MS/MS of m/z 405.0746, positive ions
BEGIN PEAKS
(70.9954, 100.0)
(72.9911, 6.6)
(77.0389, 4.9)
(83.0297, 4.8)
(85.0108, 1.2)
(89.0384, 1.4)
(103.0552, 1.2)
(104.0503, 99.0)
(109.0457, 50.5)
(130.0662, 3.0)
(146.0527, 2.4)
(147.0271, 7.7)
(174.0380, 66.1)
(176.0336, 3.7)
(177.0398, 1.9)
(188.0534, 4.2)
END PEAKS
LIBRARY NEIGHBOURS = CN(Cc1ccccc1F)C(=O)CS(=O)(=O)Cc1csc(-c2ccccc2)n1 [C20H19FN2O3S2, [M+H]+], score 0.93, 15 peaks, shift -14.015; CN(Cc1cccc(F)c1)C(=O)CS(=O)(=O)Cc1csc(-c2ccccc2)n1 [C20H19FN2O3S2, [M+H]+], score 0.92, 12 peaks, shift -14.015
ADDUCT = [M+H]+
CANDIDATE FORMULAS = C9H20Cl2F2N4O7 (-1.0 ppm), C19H17FN2O3S2 (+2.1 ppm), C9H21ClF3N4O4PS (+2.8 ppm); 246 CHNOPSFCl formulas within 10 ppm
FORMULA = C19H17FN2O3S2
GROUPS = amide; sulfone; benzene ring; thiazole; aryl fluoride
SMILES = O=C(CS(=O)(=O)Cc1csc(-c2ccccc2)n1)NCc1ccccc1F
INSTRUMENT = Bruker timsTOF Pro 2
COLLISION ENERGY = 60 eV
CCS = 188.9
